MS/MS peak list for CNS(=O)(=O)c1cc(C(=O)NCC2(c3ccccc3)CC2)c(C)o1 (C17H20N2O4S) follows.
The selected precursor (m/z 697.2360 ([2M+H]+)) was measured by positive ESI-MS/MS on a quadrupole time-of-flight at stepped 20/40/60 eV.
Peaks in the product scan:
131.0860 [8], 202.0175 [100], 204.0126 [6], 219.0431 [5]
CCS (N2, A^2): 256.4
